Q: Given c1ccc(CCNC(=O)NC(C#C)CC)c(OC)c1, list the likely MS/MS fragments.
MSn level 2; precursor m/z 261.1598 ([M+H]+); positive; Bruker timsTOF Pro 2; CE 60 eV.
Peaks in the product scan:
77.0392 (int. 100) "C6H5+"
103.0550 (int. 78) "C8H7+"
79.0550 (int. 56) "C6H7+"
105.0707 (int. 56) "C8H9+"
91.0552 (int. 28) "C7H7+"
120.0579 (int. 14) "C8H8O+"
119.0500 (int. 6) "C8H7O+"
135.0808 (int. 5) "C9H11O+"
102.0473 (int. 3) "C8H6+"
